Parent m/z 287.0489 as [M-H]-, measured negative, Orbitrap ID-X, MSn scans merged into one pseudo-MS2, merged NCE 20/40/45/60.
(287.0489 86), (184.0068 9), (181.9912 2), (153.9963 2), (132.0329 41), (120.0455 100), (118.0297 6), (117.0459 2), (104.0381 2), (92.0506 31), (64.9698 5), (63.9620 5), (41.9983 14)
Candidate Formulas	C8H13N6O2PS (+1.2 ppm), C14H12N2O3S (-2.4 ppm), C7H15ClFN4O3P (+2.6 ppm), C12H6F2N6O (-3.3 ppm), C10H15ClF2O5 (-5.0 ppm); 26 CHNOPSFCl formulas within 5 ppm
Formula	C14H12N2O3S
Smiles	O=C1Nc2ccccc2S(=O)(=O)N1Cc1ccccc1
Name	2-benzyl-2H-1,2,4-benzothiadiazin-3(4H)-one 1,1-dioxide
